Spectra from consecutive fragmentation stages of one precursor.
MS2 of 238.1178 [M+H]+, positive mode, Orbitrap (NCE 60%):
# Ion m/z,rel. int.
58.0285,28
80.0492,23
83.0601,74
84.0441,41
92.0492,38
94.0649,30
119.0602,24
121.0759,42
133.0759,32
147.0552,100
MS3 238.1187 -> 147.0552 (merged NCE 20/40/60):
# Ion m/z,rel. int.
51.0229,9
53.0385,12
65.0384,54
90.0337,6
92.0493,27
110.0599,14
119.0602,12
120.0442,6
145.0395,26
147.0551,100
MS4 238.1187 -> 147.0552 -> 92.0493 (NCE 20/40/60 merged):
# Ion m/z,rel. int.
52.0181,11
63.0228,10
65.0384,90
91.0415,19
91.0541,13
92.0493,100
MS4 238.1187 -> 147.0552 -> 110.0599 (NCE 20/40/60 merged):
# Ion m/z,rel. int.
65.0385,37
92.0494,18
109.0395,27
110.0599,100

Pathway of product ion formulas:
C11H16N3O3+ -(C3H9NO2)-> C8H7N2O+ -(C2HNO)-> C6H6N+
Q: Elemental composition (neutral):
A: C11H15N3O3
Q: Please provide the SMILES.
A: CN1C(=O)CCC(C(=O)O)C1c1ccnn1C
